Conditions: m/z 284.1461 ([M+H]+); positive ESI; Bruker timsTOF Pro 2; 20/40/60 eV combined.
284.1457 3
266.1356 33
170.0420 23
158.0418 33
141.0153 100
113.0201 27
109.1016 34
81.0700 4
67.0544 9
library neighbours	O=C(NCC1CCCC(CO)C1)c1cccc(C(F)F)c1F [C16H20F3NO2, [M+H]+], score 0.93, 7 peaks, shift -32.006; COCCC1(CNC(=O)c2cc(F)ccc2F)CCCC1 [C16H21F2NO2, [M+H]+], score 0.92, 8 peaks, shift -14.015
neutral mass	283.1384
candidate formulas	C15H19F2NO2 (+1.5 ppm), C18H21NS (-2.3 ppm), C12H20F3NO3 (-2.5 ppm), C9H22ClN5O3 (-8.1 ppm); 17 CHNOPSFCl formulas within 10 ppm
formula	C15H19F2NO2
fragments	266.1356 C15H18F2NO+, 170.0420 C8H6F2NO+, 158.0418 C7H6F2NO+, 141.0153 C7H3F2O+, 113.0201 C6H3F2+, 109.1016 C8H13+, 81.0700 C6H9+, 67.0544 C5H7+
rdbe	6
smiles	CC1(CNC(=O)c2cccc(F)c2F)CCCCC1O
